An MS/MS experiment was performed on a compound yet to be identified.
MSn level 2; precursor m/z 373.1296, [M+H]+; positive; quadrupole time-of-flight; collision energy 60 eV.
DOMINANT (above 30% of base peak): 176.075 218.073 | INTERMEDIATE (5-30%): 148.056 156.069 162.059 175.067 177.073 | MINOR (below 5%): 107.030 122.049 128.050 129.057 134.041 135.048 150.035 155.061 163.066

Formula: C16H16F4N4O2. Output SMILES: O=C(NCc1ccc(-n2ccnc2)c(F)c1)N1CCC(O)(C(F)(F)F)C1.
